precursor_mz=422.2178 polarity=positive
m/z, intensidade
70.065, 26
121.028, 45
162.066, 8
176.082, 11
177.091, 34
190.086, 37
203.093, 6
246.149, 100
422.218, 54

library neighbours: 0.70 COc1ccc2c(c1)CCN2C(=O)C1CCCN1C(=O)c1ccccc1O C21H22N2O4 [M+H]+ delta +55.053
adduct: [M+H]+
neutral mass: 421.2114
formula: C23H27N5O3
fragments: 246.149 C15H20NO2+; 190.086 C11H12NO2+; 177.091 C11H13O2+; 121.028 C7H5O2+; 70.065 C4H8N+
name: 2-[4-(4-BUTOXYBENZOYL)PIPERAZIN-1-YL]-4-METHYL-3H,4H-PYRIDO[3,4-B]PYRAZIN-3-ONE
smiles: CCCCOc1ccc(C(=O)N2CCN(c3nc4ccncc4n(C)c3=O)CC2)cc1
instrument: Orbitrap ID-X
collision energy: NCE 45
